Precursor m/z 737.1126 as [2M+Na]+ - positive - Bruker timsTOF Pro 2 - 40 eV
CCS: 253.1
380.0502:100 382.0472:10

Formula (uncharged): C17H15N3O2S2.
